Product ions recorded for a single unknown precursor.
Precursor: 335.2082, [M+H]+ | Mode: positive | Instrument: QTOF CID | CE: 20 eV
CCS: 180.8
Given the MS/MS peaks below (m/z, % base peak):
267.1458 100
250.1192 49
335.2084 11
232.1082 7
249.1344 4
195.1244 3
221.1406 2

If [M+H]+ is correct, the neutral compound is 335.2082 - 1.0073 = 334.2009 Da.
Mass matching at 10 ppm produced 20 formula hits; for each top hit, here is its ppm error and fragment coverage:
C10H26N10OS -0.8 ppm, 100%
C17H26N4O3 +1.3 ppm, 100%
C15H31N2O4P -3.7 ppm, 100%
Coverage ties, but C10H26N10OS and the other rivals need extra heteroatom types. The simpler C17H26N4O3 is right (+1.3 ppm; RDBE 7).
Given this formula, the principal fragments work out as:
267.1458 C12H19N4O3+, loss of C5H8
250.1192 C12H16N3O3+, loss of C5H11N
249.1344 C12H17N4O2+, loss of C5H10O
232.1082 C12H14N3O2+, loss of C5H13NO
195.1244 C9H15N4O+, loss of C8H12O2
Rough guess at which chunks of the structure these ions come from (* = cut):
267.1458 *OC(C)C(=O)N1CCCC(c2cc(C(N)=O)[nH]n2)C1
250.1192 *OC(C)C(=O)N1CCCC(c2cc(C(*)=O)[nH]n2)C1
249.1344 *C(C)C(=O)N1CCCC(c2cc(C(N)=O)[nH]n2)C1
232.1082 *C(=O)c1cc(C2CCCN(C(=O)C(*)C)C2)n[nH]1
The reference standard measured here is 3-{1-[2-(cyclopentyloxy)propanoyl]piperidin-3-yl}-1H-pyrazole-5-carboxamide, C17H26N4O3, CC(OC1CCCC1)C(=O)N1CCCC(c2cc(C(N)=O)[nH]n2)C1.
